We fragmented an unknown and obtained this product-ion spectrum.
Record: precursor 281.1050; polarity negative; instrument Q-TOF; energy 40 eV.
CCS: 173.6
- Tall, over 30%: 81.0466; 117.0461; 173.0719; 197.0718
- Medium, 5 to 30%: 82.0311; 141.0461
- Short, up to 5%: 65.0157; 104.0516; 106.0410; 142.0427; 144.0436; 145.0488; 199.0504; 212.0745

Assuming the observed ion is [M-H]-, M is 281.1050 + 1.0073 = 282.1123 Da.
Candidates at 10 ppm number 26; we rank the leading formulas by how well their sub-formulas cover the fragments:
C15H14N4O2 +2.1 ppm, 99%
C8H11FN10O +7.6 ppm, 99%
C10H15ClN8 +5.2 ppm, 95%
C8H14N10S -0.3 ppm, 87%
C7H16ClFN8O +1.1 ppm, 86%
Fragment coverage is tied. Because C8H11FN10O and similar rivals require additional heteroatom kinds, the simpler C15H14N4O2 is chosen (+2.1 ppm; RDBE 11).
Peak-by-peak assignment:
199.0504 C11H7N2O2-, loss of C4H6N2
173.0719 C10H9N2O-, loss of C5H4N2O
141.0461 C9H5N2-, loss of C6H8N2O2
82.0311 C4H4NO-, loss of C11H9N3O
81.0466 C4H5N2-, loss of C11H8N2O2
Each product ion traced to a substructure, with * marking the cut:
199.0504 *C(=O)Nc1cccc(-c2ncc(C)o2)c1
173.0719 *Nc1cccc(-c2ncc(C)o2)c1
82.0311 *c1ncc(C)o1
81.0466 *c1cc(C)n[nH]1
This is 3-methyl-N-[3-(5-methyl-1,3-oxazol-2-yl)phenyl]-1H-pyrazole-5-carboxamide (C15H14N4O2): Cc1cc(C(=O)Nc2cccc(-c3ncc(C)o3)c2)[nH]n1
